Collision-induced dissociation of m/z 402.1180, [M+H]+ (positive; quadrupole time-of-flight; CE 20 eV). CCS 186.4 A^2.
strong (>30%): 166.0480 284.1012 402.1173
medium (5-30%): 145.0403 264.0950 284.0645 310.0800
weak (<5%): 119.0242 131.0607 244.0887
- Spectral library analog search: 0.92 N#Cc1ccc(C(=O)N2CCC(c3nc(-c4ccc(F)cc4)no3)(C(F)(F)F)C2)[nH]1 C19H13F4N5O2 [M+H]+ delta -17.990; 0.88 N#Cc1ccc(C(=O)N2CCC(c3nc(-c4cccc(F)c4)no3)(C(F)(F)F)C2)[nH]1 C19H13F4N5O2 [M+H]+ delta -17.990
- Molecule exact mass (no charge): 401.1100
- Candidate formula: C19H14F3N5O2
- What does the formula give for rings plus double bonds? 14
- Resolved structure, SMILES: N#Cc1ccc(C(=O)N2CCC(c3nc(-c4ccccc4)no3)(C(F)(F)F)C2)[nH]1
